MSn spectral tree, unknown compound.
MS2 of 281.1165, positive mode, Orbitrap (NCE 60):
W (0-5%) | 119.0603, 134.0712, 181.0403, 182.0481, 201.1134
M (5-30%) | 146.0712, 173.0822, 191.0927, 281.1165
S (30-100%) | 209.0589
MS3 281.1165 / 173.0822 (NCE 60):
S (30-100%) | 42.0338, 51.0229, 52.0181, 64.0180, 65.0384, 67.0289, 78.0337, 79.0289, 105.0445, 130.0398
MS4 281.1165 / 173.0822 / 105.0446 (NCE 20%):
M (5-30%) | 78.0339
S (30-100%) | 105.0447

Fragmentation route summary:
C13H18ClN4O+, minus C4H9ClO gives C9H9N4+
ADDUCT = [M+H]+
FORMULA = C13H17ClN4O
SMILES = C1CN(c2cc(Cl)c3c(C)nn(C)c3n2)CCC1O
